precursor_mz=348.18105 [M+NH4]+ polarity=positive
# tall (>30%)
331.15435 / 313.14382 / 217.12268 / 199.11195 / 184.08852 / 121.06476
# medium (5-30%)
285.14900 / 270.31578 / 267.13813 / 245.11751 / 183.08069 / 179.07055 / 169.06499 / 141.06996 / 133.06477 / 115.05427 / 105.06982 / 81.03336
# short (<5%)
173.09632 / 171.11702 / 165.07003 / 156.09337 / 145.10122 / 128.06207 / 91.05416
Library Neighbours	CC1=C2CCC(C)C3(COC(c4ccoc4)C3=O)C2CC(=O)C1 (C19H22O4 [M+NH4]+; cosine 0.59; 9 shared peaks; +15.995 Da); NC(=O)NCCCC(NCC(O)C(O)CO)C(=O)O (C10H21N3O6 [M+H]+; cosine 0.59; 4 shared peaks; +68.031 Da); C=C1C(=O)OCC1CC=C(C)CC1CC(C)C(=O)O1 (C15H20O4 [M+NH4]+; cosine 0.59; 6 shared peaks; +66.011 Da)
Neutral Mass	330.1467
Formula	C19H22O5
Fragments	331.15435 C19H23O5+; 313.14382 C19H21O4+; 217.12268 C14H17O2+; 199.11195 C14H15O+; 184.08852 C13H12O+
Neutral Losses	H3N (ammonia from the adduct) to 331.15435
Class	Terpene lactones
Np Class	Terpenoids / Diterpenoids
Name	5'-(furan-3-yl)-4a-hydroxy-4,7-dimethylspiro[5,6,7,8a-tetrahydro-1H-naphthalene-8,3'-oxolane]-2,2'-dione
Smiles	CC1=CC(=O)CC2C1(O)CCC(C)C21CC(c2ccoc2)OC1=O
Reported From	Croton schiedeanus
Instrument	Orbitrap ID-X, MSn scans merged into one pseudo-MS2
Collision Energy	NCE 15/20/40/60 merged
